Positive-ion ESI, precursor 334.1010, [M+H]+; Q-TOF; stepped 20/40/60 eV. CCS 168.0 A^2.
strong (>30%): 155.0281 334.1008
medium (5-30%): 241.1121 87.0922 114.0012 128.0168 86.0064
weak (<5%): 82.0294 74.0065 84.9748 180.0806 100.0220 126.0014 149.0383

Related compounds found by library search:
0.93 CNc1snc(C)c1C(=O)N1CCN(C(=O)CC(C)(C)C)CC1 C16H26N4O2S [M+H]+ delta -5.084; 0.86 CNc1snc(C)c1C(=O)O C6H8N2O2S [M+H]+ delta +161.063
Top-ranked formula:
C11H19N5O3S2
What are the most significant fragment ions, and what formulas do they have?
241.1121 C10H17N4OS+; 155.0281 C6H7N2OS+; 128.0168 C5H6NOS+; 114.0012 C4H4NOS+; 87.0922 C4H11N2+; 86.0064 C3H4NS+; 82.0294 C4H4NO+; 74.0065 C2H4NS+
How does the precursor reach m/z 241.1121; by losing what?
CH3NO2S
Give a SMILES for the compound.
CNc1snc(C)c1C(=O)N1CCN(S(=O)(=O)NC)CC1
